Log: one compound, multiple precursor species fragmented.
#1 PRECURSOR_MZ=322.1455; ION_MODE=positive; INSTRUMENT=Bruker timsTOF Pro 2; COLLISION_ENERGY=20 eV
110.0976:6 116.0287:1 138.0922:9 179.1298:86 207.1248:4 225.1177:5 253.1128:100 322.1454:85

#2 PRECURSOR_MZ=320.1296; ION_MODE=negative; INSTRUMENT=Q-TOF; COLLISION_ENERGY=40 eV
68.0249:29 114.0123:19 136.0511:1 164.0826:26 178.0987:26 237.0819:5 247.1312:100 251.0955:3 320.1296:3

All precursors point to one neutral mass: 321.1382 from 322.1455 as [M+H]+; 321.1369 from 320.1296 as [M-H]-.
{"formula": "C13H19N7OS", "fragments": "from the [M+H]+ precursor, 253.1128 C11H17N4OS+; 225.1177 C10H17N4S+; 179.1298 C9H15N4+; 138.0922 C8H12NO+; 110.0976 C7H12N+", "smiles": "Cc1nnc(NC(=O)CN2CCCCC2Cn2cncn2)s1"}
